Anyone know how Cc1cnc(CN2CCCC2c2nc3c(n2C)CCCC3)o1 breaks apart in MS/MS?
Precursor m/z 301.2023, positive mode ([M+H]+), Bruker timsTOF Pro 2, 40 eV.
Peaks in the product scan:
Intense: 96.0445 137.1078 165.1026 177.1389 189.1390
Moderate: 70.0648 161.1076 176.1315 218.1655
Faint: 82.0643 109.0760 110.0967 125.0710 149.1070 163.1232 175.1224 187.1232
